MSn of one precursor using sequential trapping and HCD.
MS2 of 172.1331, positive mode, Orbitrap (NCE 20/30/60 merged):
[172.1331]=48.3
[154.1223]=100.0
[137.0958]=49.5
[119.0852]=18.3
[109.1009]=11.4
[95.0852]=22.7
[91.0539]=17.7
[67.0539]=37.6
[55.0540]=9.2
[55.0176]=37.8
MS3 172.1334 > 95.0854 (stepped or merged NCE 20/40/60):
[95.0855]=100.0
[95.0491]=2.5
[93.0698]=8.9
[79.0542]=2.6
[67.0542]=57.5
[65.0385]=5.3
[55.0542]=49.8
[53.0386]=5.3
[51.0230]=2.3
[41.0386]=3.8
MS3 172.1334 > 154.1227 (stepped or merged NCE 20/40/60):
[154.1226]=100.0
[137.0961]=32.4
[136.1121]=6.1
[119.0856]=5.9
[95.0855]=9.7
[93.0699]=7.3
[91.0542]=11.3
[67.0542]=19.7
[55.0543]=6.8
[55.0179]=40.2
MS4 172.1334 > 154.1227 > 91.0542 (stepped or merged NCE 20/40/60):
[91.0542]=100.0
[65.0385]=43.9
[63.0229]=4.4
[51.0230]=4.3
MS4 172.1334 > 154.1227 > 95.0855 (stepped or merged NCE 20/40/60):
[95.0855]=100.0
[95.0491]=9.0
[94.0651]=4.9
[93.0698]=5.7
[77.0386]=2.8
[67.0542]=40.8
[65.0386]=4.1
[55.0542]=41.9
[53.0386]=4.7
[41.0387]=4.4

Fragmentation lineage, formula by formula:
C9H18NO2+ -(C2H7NO2)-> C7H11+
C9H18NO2+ -(H2O)-> C9H16NO+ -(C2H9NO)-> C7H7+
C9H18NO2+ -(H2O)-> C9H16NO+ -(C2H5NO)-> C7H11+
1. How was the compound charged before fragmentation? [M+H]+
2. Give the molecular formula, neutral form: C9H17NO2
3. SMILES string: C(N)C1(CC(=O)O)CCCCC1
4. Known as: gabapentin
